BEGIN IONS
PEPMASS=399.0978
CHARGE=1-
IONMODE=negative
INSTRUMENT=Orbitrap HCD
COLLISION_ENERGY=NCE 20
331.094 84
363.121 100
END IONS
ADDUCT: [M+Cl]-
NEUTRAL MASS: 364.1284
CANDIDATE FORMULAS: C18H16N6O3 (0.0 ppm), C16H25ClO7 (-1.3 ppm), C15H25FN2O3S2 (-1.8 ppm), C23H18F2O2 (+2.5 ppm); 58 CHNOPSFCl formulas within 5 ppm
FORMULA: C18H16N6O3
PRECURSOR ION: C18H16ClN6O3-
GROUPS: amide; pyridine; furan; imidazole
SMILES: o1nc(-c2ccco2)nc1CCC(=O)NCc1ccnc(-n2ccnc2)c1
